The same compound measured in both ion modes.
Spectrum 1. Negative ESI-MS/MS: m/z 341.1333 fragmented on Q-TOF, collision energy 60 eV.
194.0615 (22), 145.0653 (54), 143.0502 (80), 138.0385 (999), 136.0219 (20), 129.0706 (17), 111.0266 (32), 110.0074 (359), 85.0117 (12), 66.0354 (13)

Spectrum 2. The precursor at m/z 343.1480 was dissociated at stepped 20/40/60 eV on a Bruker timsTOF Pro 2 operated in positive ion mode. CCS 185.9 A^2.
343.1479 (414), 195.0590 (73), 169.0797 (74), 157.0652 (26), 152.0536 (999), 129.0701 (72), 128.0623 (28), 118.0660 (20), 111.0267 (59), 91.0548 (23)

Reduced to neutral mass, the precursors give 342.1406 from 341.1333 as [M-H]-, 342.1407 from 343.1480 as [M+H]+.
Q: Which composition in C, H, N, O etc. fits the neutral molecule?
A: C19H22N2O2S
Q: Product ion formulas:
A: from the [M-H]- precursor, 145.0653 C10H9O-; 143.0502 C10H7O-; 138.0385 C7H8NS-; 110.0074 C5H4NS-
Q: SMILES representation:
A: O=C(NCc1nc2c(s1)CCCC2)C1(O)CCc2ccccc2C1
